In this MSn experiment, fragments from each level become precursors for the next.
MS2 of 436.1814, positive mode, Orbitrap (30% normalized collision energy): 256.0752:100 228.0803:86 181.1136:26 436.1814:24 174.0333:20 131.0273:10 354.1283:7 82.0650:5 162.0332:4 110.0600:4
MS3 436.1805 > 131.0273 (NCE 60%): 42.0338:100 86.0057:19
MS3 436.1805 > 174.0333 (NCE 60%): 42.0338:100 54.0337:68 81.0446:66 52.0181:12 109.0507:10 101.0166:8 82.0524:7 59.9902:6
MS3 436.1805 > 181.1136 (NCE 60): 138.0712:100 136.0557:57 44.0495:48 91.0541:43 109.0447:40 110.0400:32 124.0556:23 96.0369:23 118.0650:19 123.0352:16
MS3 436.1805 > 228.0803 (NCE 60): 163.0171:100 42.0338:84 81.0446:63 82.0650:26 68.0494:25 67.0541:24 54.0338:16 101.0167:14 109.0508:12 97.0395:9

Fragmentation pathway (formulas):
C20H27FN5O3S+ -(C15H19FN2O)-> C5H8N3O2S+
C20H27FN5O3S+ -(C10H13N3O3S)-> C10H14FN2+
C20H27FN5O3S+ -(C11H13FN2O)-> C9H14N3O2S+
Give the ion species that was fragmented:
[M+H]+
Which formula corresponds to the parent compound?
C20H26FN5O3S
Report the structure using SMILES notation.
Cn1cnc(S(=O)(=O)N2CCC(C(=O)N3CCN(c4ccc(F)cc4)CC3)CC2)c1
So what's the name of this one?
1-(4-FLUOROPHENYL)-4-{1-[(1-METHYL-1H-IMIDAZOL-4-YL)SULFONYL]PIPERIDINE-4-CARBONYL}PIPERAZINE
